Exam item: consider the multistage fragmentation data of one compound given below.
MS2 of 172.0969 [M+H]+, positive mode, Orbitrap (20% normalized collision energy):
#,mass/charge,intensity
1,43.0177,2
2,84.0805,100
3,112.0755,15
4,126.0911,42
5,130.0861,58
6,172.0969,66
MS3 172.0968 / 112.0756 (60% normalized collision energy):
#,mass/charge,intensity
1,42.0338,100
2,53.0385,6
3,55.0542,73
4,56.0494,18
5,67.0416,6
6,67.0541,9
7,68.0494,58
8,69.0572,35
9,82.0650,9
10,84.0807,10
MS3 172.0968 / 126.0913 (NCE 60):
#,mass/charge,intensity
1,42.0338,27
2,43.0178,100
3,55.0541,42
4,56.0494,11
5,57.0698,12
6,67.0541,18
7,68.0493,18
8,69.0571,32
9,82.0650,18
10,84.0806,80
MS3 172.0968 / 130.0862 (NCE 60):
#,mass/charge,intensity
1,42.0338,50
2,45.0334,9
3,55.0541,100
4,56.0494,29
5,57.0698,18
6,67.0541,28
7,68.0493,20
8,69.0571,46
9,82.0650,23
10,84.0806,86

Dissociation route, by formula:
C8H14NO3+, minus C2H4O2 gives C6H10NO+
C8H14NO3+, minus CH2O2 gives C7H12NO+
C8H14NO3+, minus C2H2O gives C6H12NO2+
What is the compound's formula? C8H13NO3
Best-matching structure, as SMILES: CC(=O)N1CCC(C)(C(=O)O)C1
